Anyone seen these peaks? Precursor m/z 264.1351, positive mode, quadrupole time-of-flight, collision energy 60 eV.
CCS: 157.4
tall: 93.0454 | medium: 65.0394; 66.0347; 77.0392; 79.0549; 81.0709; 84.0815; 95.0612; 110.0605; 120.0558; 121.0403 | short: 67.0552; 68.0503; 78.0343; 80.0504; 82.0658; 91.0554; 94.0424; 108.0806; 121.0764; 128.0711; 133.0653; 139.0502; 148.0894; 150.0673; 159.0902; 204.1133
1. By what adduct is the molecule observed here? [M+H]+
2. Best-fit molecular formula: C13H17N3O3
3. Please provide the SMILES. C1CCN(C(=O)c2ccc(C)nn2)C(CC(=O)O)C1
